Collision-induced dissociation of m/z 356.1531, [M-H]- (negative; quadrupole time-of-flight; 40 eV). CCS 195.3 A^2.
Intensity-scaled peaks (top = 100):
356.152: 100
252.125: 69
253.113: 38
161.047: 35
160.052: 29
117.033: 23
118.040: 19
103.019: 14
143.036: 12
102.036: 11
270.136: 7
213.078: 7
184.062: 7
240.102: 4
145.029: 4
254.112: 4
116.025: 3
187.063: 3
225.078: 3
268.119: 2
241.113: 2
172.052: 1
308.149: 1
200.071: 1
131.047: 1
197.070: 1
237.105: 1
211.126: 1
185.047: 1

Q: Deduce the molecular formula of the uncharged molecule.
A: C18H20FN5O2
Q: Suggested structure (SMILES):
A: O=C(c1cncc2nc[nH]c12)N1C2CCCC1CN(C(=O)C1(F)CC1)C2
